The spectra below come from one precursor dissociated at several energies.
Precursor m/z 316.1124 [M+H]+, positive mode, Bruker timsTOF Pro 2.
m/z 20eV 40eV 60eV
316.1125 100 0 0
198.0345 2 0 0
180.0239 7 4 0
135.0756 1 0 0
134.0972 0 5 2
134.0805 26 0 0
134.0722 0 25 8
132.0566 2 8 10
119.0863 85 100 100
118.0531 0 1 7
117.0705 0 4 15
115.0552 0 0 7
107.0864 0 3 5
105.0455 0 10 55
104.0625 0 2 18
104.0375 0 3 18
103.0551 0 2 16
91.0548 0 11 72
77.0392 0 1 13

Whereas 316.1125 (C16H18N3O2S+) is the most intense fragment under gentle conditions, 119.0863 (C9H11+) prevails under harsh ones.
Q: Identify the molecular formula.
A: C16H17N3O2S
Q: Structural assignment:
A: O=S(=O)(Cc1ccc(C)c(C)c1)NCc1cncc(C#N)c1
Q: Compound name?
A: N-[(5-cyanopyridin-3-yl)methyl]-1-(3,4-dimethylphenyl)methanesulfonamide
